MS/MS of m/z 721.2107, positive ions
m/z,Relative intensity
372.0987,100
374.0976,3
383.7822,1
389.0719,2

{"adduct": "[2M+Na]+", "formula": "C16H19N3O4S", "fragments": "372.0987 C16H19N3NaO4S+", "instrument": "Bruker timsTOF Pro 2", "collision_energy": "20/40/60 eV combined", "ccs": "245.7"}
